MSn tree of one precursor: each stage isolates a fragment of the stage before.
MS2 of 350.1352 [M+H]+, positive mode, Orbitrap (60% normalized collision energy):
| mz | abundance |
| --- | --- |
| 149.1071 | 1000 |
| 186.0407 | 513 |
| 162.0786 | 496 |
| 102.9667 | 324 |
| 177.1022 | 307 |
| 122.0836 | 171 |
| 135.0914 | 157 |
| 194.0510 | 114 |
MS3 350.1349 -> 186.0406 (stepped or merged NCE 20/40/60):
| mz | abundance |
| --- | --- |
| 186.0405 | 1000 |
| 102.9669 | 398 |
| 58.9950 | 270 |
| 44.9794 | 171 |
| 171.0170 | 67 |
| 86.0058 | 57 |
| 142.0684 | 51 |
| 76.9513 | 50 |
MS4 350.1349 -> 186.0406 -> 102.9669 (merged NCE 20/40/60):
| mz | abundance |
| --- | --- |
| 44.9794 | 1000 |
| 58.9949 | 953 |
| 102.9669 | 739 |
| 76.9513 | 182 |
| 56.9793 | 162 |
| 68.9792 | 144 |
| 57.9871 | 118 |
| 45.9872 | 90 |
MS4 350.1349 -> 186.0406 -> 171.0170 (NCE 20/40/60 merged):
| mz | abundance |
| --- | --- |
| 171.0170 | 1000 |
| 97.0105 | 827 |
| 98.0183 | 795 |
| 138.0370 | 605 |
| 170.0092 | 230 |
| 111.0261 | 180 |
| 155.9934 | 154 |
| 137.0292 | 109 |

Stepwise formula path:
C17H24N3OS2+ -(C9H12N2O)-> C8H12NS2+ -(CH3)-> C7H9NS2+
1. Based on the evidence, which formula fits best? C17H23N3OS2
2. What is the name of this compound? 2-[(4-tert-butyl-1,3-thiazol-2-yl)sulfanyl]-N-[4-(dimethylamino)phenyl]acetamide
3. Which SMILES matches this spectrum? CN(C)c1ccc(NC(=O)CSc2nc(C(C)(C)C)cs2)cc1
